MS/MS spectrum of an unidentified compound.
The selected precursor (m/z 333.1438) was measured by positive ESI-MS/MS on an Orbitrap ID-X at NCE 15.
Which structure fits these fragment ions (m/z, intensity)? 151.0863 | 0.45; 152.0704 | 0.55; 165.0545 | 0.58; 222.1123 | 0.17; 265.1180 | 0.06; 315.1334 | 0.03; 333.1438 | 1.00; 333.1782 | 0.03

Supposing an [M+H]+ ion, M works out to 333.1438 - 1.0073 = 332.1365 Da.
Accurate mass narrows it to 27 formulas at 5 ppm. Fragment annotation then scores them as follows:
C15H22F2N2O2S -1.5 ppm, 100%
C17H20N2O5 -2.1 ppm, 100%
C10H20N8O3S -4.2 ppm, 100%
Parsimony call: C17H20N2O5 (-2.1 ppm, RDBE 9) beats C10H20N8O3S, which covers the fragments equally but needs more heteroatom kinds.
Main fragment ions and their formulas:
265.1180 C13H17N2O4+, loss of C4H4O
222.1123 C12H16NO3+, loss of C5H5NO2
165.0545 C9H9O3+, loss of C8H12N2O2
152.0704 C8H10NO2+, loss of C9H11NO3
151.0863 C8H11N2O+, loss of C9H10O4
Substructure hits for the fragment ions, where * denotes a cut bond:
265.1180 *C(=O)NCCCNC(=O)c1cc(OC)cc(OC)c1
222.1123 *CCCNC(=O)c1cc(OC)cc(OC)c1
165.0545 *C(=O)c1cc(OC)cc(OC)c1
152.0704 *CCCNC(=O)c1ccco1
Taken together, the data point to N-{3-[(3,5-dimethoxybenzoyl)amino]propyl}-2-furamide (C17H20N2O5; COc1cc(OC)cc(C(=O)NCCCNC(=O)c2ccco2)c1).
